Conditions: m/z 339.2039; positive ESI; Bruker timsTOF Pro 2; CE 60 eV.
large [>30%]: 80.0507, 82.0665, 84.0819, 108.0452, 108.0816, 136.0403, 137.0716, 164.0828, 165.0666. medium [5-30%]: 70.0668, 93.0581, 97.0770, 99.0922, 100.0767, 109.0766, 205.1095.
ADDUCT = [M+H]+
NEUTRAL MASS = 338.1954
FORMULA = C16H26N4O4
PRECURSOR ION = C16H27N4O4+
FRAGMENTS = 165.0666 C8H9N2O2+, 164.0828 C8H10N3O+, 136.0403 C7H6NO2+, 84.0819 C5H10N+, 82.0665 C5H8N+
SMILES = n1c(C)c(C)c(C(=O)NC2CCN(CC(O)COC)C2)c(=O)n1C
